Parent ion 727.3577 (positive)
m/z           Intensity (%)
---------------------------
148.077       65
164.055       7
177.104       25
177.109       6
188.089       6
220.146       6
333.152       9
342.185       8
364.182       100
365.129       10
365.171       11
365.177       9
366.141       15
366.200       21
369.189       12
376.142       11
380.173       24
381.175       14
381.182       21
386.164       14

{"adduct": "[2M+H]+", "formula": "C22H22FN3O", "fragments": "364.182 C22H23FN3O+", "smiles": "CNC(=O)c1ccc(CN2CC=C(c3c[nH]c4cc(F)ccc34)CC2)cc1", "instrument": "Bruker timsTOF Pro 2", "collision_energy": "stepped 20/40/60 eV", "ccs": "262.8"}
